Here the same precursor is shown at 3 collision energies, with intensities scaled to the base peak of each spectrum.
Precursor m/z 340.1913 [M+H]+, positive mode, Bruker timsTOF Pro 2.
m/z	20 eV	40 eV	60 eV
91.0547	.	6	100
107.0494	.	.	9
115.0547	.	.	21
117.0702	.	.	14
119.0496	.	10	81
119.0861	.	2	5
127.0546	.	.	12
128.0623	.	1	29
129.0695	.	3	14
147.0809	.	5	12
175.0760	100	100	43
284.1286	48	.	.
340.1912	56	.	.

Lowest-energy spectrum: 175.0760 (C11H11O2+) on top. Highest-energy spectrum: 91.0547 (C7H7+) on top.
formula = C21H25NO3
smiles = CC(C)(C)c1ccc(O)c(NC(=O)c2cccc(C3CCOC3)c2)c1
name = N-(5-tert-butyl-2-hydroxyphenyl)-3-(oxolan-3-yl)benzamide
